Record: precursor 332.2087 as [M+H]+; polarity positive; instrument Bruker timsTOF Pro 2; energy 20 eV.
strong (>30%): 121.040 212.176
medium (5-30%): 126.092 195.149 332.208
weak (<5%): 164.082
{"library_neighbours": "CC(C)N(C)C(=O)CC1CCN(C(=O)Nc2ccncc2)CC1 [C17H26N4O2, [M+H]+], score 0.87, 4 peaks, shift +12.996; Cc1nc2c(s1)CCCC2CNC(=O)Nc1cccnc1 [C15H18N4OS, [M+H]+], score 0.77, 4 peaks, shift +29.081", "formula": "C17H25N5O2", "fragments": "212.176 C11H22N3O+, 126.092 C7H12NO+, 121.040 C6H5N2O+", "smiles": "O=C(NCCN1CCN(C(=O)C2CCC2)CC1)Nc1cccnc1"}
